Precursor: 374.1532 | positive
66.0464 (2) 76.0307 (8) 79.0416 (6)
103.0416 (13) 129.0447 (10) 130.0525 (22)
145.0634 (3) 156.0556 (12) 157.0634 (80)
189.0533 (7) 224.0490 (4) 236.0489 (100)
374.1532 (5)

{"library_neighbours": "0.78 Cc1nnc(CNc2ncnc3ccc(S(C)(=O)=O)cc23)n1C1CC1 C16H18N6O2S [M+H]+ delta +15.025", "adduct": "[M+H]+", "candidate_formulas": "C19H23N3O3S (-0.2 ppm), C10H25FN7O3PS (-0.5 ppm), C15H27F3NO2PS (+1.9 ppm), C16H21F2N3O5 (+2.7 ppm), C12H20FN9O2S (+3.9 ppm); 43 CHNOPSFCl formulas within 5 ppm", "formula": "C19H23N3O3S", "name": "4-{1-cyclopropyl-7-oxa-2-azaspiro[3.5]nonan-2-yl}-6-methanesulfonylquinazoline", "smiles": "CS(=O)(=O)c1ccc2ncnc(N3CC4(CCOCC4)C3C3CC3)c2c1", "instrument": "Orbitrap ID-X, MSn scans merged into one pseudo-MS2", "collision_energy": "NCE 20/30/40/60 merged"}
